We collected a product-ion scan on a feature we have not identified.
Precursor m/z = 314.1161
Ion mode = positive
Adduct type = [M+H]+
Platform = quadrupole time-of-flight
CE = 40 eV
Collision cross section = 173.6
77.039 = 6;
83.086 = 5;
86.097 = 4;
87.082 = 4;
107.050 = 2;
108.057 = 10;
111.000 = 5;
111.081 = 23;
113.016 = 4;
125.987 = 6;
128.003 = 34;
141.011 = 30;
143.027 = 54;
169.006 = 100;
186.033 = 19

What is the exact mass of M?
313.1081
Ion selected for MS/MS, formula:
C15H21ClNO4+
Which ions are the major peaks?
169.006 C8H6ClO2+; 143.027 C7H8ClO+; 128.003 C6H5ClO+
What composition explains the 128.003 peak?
C6H5ClO+
For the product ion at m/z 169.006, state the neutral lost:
C7H15NO2
Diagnostic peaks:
77.039 = phenyl
Formula:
C15H20ClNO4
Rings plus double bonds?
6
Present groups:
carboxylic acid, amide, methoxy, benzene ring, aryl chloride
Identify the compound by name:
3-[(4-chloro-3-methoxyphenyl)formamido]-3,4-dimethylpentanoic acid
Candidate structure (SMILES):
COc1cc(C(=O)NC(C)(CC(=O)O)C(C)C)ccc1Cl
